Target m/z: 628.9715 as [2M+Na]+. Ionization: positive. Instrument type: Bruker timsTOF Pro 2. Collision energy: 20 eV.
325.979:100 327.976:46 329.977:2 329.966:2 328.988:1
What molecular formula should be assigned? C10H10ClN3O2S2
